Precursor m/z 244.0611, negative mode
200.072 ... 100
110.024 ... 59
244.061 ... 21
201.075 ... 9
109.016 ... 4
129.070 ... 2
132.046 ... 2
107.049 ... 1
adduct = [M-H]-
formula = C13H11NO4
fragments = 200.072 C12H10NO2-, 110.024 C5H4NO2-, 109.016 C5H3NO2-
neutral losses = CO2 (carbon dioxide) to 200.072
smiles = O=C(O)c1cccc(CNC(=O)c2ccco2)c1
instrument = Bruker timsTOF Pro 2
collision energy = stepped 20/40/60 eV
ccs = 173.8
